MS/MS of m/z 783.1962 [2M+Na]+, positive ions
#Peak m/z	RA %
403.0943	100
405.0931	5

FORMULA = C17H20N2O6S
PRECURSOR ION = C34H40N4NaO12S2+
INSTRUMENT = Bruker timsTOF Pro 2
COLLISION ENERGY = 40 eV
CCS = 262.9
